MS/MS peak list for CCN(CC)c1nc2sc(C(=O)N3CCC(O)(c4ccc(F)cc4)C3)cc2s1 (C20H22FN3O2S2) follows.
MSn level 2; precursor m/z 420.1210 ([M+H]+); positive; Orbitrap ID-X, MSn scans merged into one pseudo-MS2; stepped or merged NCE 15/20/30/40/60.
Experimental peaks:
Strong [over 30%]:
239.0310
Medium [5 to 30%]:
56.0495 59.9902 68.9793 88.0215 112.9514 115.0542 116.0528 154.9732 162.0714 183.0048 210.9999 211.0362 402.1107 420.1209
Weak [up to 5%]:
109.0447
